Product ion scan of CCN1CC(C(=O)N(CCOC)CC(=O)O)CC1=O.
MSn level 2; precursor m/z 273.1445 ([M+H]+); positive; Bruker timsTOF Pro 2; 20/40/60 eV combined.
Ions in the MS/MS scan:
30-100%:
216.0876 [C9H14NO5+] / 156.0665 [C7H10NO3+] / 241.1193 [C11H17N2O4+] / 134.0820 [C5H12NO3+]
5-30%:
112.0766 [C6H10NO+] / 273.1457 [C12H21N2O5+] / 84.0456 [C4H6NO+] / 102.0559 [C4H8NO2+] / 88.0768 [C4H10NO+] / 227.1400 [C11H19N2O3+] / 158.0819 [C7H12NO3+]
0-5%:
140.0713 [C7H10NO2+] / 213.1241 [C10H17N2O3+] / 184.0613 [C8H10NO4+]
